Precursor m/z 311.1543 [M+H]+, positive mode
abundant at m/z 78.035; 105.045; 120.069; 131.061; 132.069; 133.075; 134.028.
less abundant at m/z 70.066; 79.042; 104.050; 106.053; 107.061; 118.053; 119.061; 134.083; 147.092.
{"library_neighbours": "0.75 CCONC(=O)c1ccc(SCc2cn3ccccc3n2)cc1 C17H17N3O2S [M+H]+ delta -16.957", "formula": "C14H22N4O2S", "fragments": "134.028 C4H8NO2S+, 132.069 C8H8N2+, 131.061 C8H7N2+, 120.069 C7H8N2+, 105.045 C6H5N2+, 104.050 C7H6N+, 79.042 C5H5N+, 78.035 C5H4N+", "smiles": "CN(C)C1CN(c2cc(S(=O)(=O)N3CCCC3)ccn2)C1", "instrument": "Bruker timsTOF Pro 2", "collision_energy": "60 eV", "ccs": "177.9"}
